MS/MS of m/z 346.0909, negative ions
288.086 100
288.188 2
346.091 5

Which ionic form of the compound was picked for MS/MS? [M-H]-. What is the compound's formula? C15H16F3NO5. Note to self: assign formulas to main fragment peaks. 288.086 C13H13F3NO3-. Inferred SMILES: O=C(O)COc1ccc(C(=O)N2CCOCC2CC(F)(F)F)cc1. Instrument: Bruker timsTOF Pro 2. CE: 20 eV. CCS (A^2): 184.7.
